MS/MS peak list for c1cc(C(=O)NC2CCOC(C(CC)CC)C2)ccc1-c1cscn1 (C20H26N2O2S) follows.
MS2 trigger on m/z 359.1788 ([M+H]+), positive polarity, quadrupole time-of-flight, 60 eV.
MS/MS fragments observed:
79.0549 / 2% <C6H7+>, 81.0703 / 4% <C6H9+>, 89.0391 / 12% <C7H5+>, 91.0545 / 4%, 95.0858 / 5% <C7H11+>, 116.0498 / 12% <C8H6N+>, 133.0109 / 23%, 135.0264 / 6%, 159.0140 / 5% <C9H5NS+>, 160.0217 / 100% <C9H6NS+>, 162.0369 / 11% <C9H8NS+>, 188.0172 / 35% <C10H6NOS+>
Collision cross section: 194.7
